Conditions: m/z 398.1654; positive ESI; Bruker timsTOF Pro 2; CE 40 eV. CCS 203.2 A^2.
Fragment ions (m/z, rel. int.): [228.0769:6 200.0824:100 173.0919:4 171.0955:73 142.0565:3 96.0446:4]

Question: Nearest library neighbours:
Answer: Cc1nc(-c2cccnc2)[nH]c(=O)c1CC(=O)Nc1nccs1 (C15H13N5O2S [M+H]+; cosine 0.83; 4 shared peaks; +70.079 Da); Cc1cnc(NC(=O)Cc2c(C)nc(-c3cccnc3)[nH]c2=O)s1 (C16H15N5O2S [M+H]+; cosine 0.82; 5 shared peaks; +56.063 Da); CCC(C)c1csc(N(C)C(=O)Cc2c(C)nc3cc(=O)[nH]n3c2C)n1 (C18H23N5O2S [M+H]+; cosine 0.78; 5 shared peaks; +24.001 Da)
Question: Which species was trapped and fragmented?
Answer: [M+H]+
Question: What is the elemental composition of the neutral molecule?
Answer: C20H23N5O2S
Question: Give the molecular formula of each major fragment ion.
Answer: 228.0769 C12H10N3O2+, 200.0824 C11H10N3O+, 171.0955 C8H15N2S+
Question: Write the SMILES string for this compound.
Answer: CCCc1nc(NC(=O)Cc2c(C)nc(-c3cccnc3)[nH]c2=O)sc1CC
